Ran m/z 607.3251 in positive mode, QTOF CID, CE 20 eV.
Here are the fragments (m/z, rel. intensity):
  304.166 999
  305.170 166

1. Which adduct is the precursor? [2M+H]+
2. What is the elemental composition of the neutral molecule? C16H21N3O3
3. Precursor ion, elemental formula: C32H43N6O6+
4. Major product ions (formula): 304.166 C16H22N3O3+
